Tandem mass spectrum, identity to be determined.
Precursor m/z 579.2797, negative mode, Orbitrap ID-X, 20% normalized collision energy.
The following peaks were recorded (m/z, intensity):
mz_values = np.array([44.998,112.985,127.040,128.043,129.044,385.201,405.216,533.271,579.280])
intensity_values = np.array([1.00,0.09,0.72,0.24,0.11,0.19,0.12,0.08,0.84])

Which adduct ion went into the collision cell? [M+HCOO]-. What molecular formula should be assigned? C29H42O9. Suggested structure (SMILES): CC1OC(OC2CCC3(C=O)C4CCC5(C)C(C6=CC(=O)OC6)CCC5(O)C4CCC3(O)C2)CC(O)C1O.
